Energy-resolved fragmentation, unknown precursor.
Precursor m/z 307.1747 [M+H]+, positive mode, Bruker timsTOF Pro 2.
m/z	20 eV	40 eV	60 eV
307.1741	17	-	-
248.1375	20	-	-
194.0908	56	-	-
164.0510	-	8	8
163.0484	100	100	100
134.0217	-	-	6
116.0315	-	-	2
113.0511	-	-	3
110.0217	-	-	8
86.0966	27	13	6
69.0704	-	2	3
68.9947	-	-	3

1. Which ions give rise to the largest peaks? 248.1375 C11H17F3N3+, 194.0908 C7H11F3N3+, 163.0484 C6H6F3N2+, 86.0966 C5H12N+
2. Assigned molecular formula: C13H21F3N4O
3. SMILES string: CCC(C)C(N)C(=O)N(C)Cc1cn(C)nc1C(F)(F)F
